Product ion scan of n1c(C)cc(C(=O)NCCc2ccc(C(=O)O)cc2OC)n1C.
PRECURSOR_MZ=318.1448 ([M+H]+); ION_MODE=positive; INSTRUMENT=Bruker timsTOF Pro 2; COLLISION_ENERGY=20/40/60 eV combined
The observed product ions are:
Product m/z: 318.145, 300.135, 179.072, 178.087, 161.061, 152.083, 149.061, 133.066, 123.056, 105.071, 103.055, 97.077, 96.069, 81.046, 79.055, 77.039
I: 100, 18, 12, 8, 39, 7, 12, 5, 85, 8, 7, 13, 4, 7, 4, 5
Collision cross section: 172.6
